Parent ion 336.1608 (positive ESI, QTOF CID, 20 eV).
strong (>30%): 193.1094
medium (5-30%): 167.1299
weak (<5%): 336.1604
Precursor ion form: [M+H]+. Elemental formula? C14H21N7OS. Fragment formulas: 193.1094 C9H13N4O+; 167.1299 C8H15N4+. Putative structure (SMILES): CCCc1nnc(NC(=O)NCc2nnc3n2CCCCC3)s1.
